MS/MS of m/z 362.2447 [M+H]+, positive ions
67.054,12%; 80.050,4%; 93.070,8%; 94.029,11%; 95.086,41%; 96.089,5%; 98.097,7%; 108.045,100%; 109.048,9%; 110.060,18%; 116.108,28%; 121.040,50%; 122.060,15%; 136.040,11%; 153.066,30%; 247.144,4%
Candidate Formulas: C13H31N9OS (+0.5 ppm), C20H31N3O3 (+2.4 ppm), C18H33F2N3S (+3.0 ppm), C15H32ClN7O (+4.8 ppm), C18H30F3N3O (+9.2 ppm); 21 CHNOPSFCl formulas within 10 ppm
Formula: C20H31N3O3
Smiles: Cn1c(C(=O)NCC2(N3CCOC(C)(C)C3)CCCCC2)cccc1=O
Instrument: Bruker timsTOF Pro 2
Collision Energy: 60 eV
Ccs: 190.6
